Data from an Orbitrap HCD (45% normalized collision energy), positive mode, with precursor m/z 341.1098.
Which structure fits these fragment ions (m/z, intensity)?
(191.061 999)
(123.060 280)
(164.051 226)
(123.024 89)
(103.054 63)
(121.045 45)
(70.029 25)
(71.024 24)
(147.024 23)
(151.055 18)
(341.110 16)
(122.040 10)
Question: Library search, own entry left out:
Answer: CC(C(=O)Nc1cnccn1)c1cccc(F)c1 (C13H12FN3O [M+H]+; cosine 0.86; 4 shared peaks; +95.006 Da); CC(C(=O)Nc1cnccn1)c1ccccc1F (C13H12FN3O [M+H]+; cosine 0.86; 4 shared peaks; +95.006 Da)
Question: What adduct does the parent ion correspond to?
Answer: [M+H]+
Question: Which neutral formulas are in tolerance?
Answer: C19H14F2N2O2 (+0.6 ppm), C14H12N8O3 (-2.1 ppm), C16H21ClN2O2S (+3.8 ppm); 45 CHNOPSFCl formulas within 5 ppm
Question: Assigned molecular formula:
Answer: C19H14F2N2O2
Question: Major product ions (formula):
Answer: 191.061 C10H8FN2O+, 123.060 C8H8F+, 123.024 C7H4FO+, 121.045 C8H6F+, 103.054 C8H7+
Question: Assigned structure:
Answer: CC(C(=O)c1ccc(F)cc1)n1cnc(-c2ccc(F)cc2)cc1=O
